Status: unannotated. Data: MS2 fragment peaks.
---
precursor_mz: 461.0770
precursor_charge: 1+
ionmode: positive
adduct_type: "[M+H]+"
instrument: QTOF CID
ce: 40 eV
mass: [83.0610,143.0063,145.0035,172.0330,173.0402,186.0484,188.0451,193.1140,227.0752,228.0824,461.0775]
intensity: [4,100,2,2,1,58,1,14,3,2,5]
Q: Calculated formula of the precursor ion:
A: C19H23ClFN2O4S2+
Q: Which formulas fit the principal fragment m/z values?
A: 193.1140 C11H14FN2+; 186.0484 C9H10ClFN+; 143.0063 C7H5ClF+
Q: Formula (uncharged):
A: C19H22ClFN2O4S2
Q: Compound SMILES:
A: Cc1ccc(S(C)(=O)=O)cc1S(=O)(=O)N1CCN(Cc2c(F)cccc2Cl)CC1
